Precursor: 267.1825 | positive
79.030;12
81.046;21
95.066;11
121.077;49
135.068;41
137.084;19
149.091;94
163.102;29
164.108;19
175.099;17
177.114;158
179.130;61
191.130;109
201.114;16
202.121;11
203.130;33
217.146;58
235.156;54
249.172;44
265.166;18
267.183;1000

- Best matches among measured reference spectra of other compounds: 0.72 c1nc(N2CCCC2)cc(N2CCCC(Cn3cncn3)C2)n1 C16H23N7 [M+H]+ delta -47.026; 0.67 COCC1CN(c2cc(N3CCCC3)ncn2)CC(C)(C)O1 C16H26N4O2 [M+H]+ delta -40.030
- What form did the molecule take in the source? [M+H]+
- Provide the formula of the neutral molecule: C13H22N4O2
- Assign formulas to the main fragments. 249.172 C13H21N4O+; 235.156 C12H19N4O+; 217.146 C12H17N4+; 203.130 C11H15N4+; 191.130 C10H15N4+; 179.130 C9H15N4+; 177.114 C9H13N4+; 135.068 C6H7N4+
- Best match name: N-(2-hydroxy-3-methoxypropyl)-N-methyl-6-(pyrrolidin-1-yl)pyrimidin-4-amine
- Putative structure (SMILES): c1c(N(C)CC(O)COC)ncnc1N1CCCC1
- Instrument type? Bruker timsTOF Pro 2
- Which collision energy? 20/40/60 eV combined
- Collision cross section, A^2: 163.6
